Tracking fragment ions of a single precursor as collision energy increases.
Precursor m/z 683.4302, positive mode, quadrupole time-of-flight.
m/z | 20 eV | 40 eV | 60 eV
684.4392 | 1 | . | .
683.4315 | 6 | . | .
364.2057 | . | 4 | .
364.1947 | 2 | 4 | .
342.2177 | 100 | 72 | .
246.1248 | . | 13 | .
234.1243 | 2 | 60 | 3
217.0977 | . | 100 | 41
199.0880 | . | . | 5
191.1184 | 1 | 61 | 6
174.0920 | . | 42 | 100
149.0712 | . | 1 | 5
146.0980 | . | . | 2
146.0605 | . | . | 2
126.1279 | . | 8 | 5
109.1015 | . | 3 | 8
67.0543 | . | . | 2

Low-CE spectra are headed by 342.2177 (C20H28N3O2+); high-CE spectra are headed by 174.0920 (C11H12NO+).
Question: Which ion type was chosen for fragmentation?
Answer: [2M+H]+
Question: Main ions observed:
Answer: 342.2177 C20H28N3O2+, 246.1248 C13H16N3O2+, 234.1243 C12H16N3O2+, 217.0977 C12H13N2O2+, 191.1184 C11H15N2O+, 174.0920 C11H12NO+
Question: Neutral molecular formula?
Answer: C20H27N3O2
Question: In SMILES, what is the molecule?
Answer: O=C(NCCC1=CCCCC1)NCc1cccc(NC(=O)C2CC2)c1
